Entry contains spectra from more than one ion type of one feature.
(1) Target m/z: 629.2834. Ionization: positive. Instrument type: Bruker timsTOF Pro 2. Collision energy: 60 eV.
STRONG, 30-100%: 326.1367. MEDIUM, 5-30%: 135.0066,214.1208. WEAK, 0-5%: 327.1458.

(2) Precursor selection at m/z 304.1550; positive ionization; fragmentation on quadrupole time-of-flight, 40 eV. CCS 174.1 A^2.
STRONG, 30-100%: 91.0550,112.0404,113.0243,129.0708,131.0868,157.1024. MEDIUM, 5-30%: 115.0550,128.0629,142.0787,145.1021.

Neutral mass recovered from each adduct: 303.1471 from 629.2834 as [2M+Na]+, 303.1477 from 304.1550 as [M+H]+.
Formula	C17H21NO4
Fragments	from the [M+H]+ precursor, 157.1024 C12H13+, 129.0708 C10H9+, 113.0243 C5H5O3+, 112.0404 C5H6NO2+, 91.0550 C7H7+
Name	2-{[(4-phenyloxan-4-yl)methyl]carbamoyl}cyclopropane-1-carboxylic acid
Smiles	O=C(O)C1CC1C(=O)NCC1(c2ccccc2)CCOCC1
